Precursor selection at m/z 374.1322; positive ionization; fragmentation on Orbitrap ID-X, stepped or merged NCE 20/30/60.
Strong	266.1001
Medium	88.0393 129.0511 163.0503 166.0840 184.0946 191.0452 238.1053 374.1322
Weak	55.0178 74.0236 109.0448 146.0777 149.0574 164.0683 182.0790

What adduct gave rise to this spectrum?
[M+H]+
Molecular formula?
C16H18F3N3O4
Ion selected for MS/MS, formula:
C16H19F3N3O4+
Output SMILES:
O=C(CCc1nc(-c2ccoc2)no1)N1CCCC(O)(C(F)(F)F)CC1
